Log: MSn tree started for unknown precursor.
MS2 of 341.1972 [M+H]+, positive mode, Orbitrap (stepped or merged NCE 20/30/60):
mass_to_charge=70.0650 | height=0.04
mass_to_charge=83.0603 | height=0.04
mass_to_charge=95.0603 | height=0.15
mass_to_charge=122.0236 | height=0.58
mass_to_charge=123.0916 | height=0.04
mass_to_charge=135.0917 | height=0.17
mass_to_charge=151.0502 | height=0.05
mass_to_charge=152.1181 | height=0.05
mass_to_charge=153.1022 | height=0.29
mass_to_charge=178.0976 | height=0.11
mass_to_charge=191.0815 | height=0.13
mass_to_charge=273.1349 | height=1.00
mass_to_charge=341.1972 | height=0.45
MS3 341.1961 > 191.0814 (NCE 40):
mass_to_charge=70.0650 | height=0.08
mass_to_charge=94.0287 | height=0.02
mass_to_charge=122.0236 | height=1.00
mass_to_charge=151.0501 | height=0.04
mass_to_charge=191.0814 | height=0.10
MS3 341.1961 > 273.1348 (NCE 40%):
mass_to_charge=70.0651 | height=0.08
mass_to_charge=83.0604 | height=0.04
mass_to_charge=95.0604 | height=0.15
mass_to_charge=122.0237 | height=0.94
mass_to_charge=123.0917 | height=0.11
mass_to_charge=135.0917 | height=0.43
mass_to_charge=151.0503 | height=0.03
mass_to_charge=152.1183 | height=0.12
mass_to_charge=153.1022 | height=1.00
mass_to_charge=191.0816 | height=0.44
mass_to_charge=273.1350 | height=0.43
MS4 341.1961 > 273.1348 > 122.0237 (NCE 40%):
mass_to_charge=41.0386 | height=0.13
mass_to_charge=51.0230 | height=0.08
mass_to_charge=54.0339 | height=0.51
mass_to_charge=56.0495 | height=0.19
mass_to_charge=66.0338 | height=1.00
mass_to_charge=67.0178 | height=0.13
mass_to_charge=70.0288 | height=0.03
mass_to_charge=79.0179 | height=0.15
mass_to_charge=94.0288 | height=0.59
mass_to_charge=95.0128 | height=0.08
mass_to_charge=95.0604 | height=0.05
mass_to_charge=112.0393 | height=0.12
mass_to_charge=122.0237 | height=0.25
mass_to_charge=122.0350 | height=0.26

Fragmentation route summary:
C19H25N4O2+ -(C9H14N2)-> C10H11N2O2+
C19H25N4O2+ -(C5H8)-> C14H17N4O2+ -(C8H13N3)-> C6H4NO2+
Formula	C19H24N4O2
Name	2-(cyclopentyloxy)-5-{3-[(4-methyl-1H-pyrazol-1-yl)methyl]azetidine-1-carbonyl}pyridine
Smiles	C1(Cn2cc(C)cn2)CN(C(=O)c2ccc(OC3CCCC3)nc2)C1
